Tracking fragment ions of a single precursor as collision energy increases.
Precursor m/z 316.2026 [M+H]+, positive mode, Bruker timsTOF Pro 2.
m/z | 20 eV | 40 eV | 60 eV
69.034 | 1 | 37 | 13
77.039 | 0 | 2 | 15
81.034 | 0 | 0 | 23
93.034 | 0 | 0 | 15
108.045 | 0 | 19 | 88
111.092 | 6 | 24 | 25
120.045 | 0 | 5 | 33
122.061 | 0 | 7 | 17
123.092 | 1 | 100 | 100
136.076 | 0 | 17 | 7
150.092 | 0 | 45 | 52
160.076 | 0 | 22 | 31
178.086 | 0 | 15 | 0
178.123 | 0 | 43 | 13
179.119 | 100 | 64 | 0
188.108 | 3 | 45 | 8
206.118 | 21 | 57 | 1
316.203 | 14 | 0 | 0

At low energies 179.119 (C10H15N2O+) dominates the spectrum; 123.092 (C7H11N2+) does so at high energies.
Which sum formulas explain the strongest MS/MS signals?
206.118 C12H16NO2+; 188.108 C12H14NO+; 179.119 C10H15N2O+; 178.123 C11H16NO+; 178.086 C10H12NO2+; 160.076 C10H10NO+; 150.092 C9H12NO+; 136.076 C8H10NO+
Give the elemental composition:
C18H25N3O2
SMILES:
CCOc1ccc(NC(=O)C(C)Cn2nc(C)c(C)c2C)cc1
